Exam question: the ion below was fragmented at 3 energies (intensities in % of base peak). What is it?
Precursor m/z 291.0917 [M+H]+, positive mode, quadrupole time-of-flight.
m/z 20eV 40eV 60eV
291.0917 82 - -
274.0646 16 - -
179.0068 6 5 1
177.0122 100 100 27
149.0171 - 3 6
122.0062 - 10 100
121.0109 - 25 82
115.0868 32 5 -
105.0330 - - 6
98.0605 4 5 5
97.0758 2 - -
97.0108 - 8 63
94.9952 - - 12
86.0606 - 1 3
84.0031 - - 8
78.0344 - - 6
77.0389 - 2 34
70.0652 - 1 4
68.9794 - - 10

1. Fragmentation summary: 274.0646 C13H12N3O2S+; 177.0122 C8H5N2OS+; 115.0868 C5H11N2O+
2. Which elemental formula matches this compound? C13H14N4O2S
3. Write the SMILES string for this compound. NC(=O)C1CCN(C(=O)c2cc(-c3cccs3)[nH]n2)C1
